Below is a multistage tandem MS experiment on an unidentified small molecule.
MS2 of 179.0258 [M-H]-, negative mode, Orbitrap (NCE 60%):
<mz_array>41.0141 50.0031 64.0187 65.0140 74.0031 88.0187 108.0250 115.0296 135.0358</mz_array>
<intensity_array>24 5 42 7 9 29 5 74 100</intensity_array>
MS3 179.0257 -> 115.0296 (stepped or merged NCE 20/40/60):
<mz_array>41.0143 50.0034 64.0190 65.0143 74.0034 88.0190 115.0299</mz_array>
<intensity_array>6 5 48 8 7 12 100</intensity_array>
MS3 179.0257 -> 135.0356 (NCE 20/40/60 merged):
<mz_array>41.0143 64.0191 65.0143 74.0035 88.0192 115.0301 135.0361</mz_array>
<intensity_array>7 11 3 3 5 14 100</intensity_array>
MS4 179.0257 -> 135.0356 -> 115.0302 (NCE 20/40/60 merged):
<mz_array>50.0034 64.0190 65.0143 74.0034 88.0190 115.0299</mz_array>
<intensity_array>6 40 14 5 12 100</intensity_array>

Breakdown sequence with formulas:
C8H4FN2O2- -(CHFO2)-> C7H3N2-
C8H4FN2O2- -(CO2)-> C7H4FN2- -(FH)-> C7H3N2-
Formula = C8H5FN2O2
Smiles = O=C(O)c1cc(F)cc2[nH]cnc12
